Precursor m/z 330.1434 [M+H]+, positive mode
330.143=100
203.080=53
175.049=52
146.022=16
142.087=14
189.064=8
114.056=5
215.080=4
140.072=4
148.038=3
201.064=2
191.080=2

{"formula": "C15H18F3N3O2", "groups": "lactone; tertiary amine; pyridine; trifluoromethyl", "smiles": "C1CN(C2CCOC2=O)CCCN1c1ccc(C(F)(F)F)cn1", "instrument": "Bruker timsTOF Pro 2", "collision_energy": "20/40/60 eV combined", "ccs": "166.9"}
